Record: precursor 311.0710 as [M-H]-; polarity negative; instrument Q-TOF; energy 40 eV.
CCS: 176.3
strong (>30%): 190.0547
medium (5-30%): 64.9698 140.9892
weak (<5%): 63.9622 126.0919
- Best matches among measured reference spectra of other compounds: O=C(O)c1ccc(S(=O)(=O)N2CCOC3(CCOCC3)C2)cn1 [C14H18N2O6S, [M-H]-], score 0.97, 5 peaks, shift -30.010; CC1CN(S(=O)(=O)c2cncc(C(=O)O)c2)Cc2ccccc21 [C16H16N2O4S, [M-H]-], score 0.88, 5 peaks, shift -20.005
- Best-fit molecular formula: C13H16N2O5S
- Proposed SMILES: CC12COCC1CN(S(=O)(=O)c1ccc(C(=O)O)nc1)C2
